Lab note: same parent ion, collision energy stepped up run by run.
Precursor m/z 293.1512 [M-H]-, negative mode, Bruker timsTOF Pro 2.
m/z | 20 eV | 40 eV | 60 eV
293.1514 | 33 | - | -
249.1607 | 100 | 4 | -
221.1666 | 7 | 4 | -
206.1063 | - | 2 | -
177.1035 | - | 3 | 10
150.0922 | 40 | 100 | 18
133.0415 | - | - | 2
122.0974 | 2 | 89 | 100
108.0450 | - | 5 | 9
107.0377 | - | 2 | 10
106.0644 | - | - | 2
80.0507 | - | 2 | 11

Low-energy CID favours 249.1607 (C14H21N2O2-), whereas high-energy CID favours 122.0974 (C8H12N-).
Fragments: 249.1607 C14H21N2O2-, 150.0922 C9H12NO-, 122.0974 C8H12N-, 80.0507 C5H6N-
Formula: C15H22N2O4
Smiles: CC(C)Cc1cc(C(=O)NC(C(=O)O)C(C)C)cc(O)n1
